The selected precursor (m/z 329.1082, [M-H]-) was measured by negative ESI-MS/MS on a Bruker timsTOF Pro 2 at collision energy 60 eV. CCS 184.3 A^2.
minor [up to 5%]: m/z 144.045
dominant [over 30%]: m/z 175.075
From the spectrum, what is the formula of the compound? C16H18N4O2S. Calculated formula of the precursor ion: C16H17N4O2S-. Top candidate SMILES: c1(=O)[nH]n(C)c2nc(C)c(CC(=O)NCc3cccs3)c(C)c12.
